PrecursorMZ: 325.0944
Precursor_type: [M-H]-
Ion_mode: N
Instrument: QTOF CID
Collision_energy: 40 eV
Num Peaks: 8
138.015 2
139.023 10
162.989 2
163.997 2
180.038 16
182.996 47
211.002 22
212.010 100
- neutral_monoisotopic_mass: 326.1013
- Precursor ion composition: C14H15F2N4OS-
- What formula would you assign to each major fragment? 212.010 C8H4F2N3S-; 180.038 C8H4F2N3-
- Write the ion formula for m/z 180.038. C8H4F2N3-
- Identify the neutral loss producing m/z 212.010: C6H11NO
- Assigned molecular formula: C14H16F2N4OS
- Anyone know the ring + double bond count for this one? 8
- Predicted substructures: amide; thioether; benzene ring; aryl fluoride
- Structure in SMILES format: CN(C)C(=O)CCCSc1n[nH]c(-c2cc(F)cc(F)c2)n1
